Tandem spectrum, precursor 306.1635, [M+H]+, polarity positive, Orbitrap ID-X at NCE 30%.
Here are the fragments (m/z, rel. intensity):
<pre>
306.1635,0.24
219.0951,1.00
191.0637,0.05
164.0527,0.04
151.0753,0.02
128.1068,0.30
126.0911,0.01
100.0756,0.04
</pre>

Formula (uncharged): C16H23N3OS
Structure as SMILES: C1COCCN1CCCNc1nc2c(C)c(C)ccc2s1
